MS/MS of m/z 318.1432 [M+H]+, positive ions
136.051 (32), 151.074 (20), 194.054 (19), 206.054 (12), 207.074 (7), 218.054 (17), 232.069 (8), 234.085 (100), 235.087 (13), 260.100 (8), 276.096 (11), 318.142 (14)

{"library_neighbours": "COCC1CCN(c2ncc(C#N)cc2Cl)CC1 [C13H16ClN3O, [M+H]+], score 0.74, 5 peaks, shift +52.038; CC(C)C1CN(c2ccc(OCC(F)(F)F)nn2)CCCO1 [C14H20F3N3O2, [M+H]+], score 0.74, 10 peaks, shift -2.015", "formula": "C14H18F3N3O2", "fragments": "234.085 C9H11F3N3O+; 218.054 C8H7F3N3O+; 206.054 C7H7F3N3O+; 194.054 C6H7F3N3O+; 136.051 C6H6N3O+", "name": "2-cyclopropyl-6-methyl-4-[6-(2,2,2-trifluoroethoxy)pyridazin-3-yl]morpholine", "smiles": "CC1CN(c2ccc(OCC(F)(F)F)nn2)CC(C2CC2)O1", "instrument": "Bruker timsTOF Pro 2", "collision_energy": "40 eV", "ccs": "172.8"}
